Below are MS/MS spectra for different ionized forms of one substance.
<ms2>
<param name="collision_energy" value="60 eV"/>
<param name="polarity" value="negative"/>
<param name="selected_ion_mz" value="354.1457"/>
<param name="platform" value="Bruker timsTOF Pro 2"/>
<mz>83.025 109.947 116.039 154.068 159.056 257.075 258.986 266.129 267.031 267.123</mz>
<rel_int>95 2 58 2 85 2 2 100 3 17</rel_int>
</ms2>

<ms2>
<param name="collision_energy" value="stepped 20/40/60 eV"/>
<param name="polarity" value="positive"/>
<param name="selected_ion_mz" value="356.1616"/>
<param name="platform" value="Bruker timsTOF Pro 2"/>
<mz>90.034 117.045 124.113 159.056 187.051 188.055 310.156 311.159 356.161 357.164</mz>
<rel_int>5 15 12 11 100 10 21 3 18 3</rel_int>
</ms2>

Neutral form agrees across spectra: 355.1530 from 354.1457 as [M-H]-; 355.1543 from 356.1616 as [M+H]+.
Provide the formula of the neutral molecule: C19H21N3O4. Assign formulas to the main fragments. from the [M+H]+ precursor, 310.156 C18H20N3O2+; 187.051 C10H7N2O2+; 159.056 C9H7N2O+; 124.113 C8H14N+; 117.045 C7H5N2+. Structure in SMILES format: Cc1nc(-c2cccc(C(=O)N3C(C(=O)O)CC4CCCCC43)c2)no1.
